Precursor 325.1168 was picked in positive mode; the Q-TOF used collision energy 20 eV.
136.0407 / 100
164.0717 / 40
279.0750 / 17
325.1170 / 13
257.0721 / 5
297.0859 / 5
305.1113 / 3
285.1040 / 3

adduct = [M+H]+
neutral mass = 324.1086
formula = C16H15F3N2O2
fragments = 279.0750 C14H10F3N2O+, 164.0717 C9H10NO2+, 136.0407 C7H6NO2+
smiles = O=C(Nc1ccccc1C(F)(F)F)c1ccc(C)nc1OCC
